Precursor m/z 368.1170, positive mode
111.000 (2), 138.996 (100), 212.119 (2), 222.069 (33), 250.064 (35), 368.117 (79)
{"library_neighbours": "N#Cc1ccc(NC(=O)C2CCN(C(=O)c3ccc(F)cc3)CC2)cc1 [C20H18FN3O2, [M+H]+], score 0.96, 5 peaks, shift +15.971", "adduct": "[M+H]+", "formula": "C20H18ClN3O2", "name": "1-(4-chlorobenzoyl)-N-(4-cyanophenyl)piperidine-4-carboxamide", "smiles": "N#Cc1ccc(NC(=O)C2CCN(C(=O)c3ccc(Cl)cc3)CC2)cc1", "instrument": "Bruker timsTOF Pro 2", "collision_energy": "20 eV", "ccs": "198.1"}
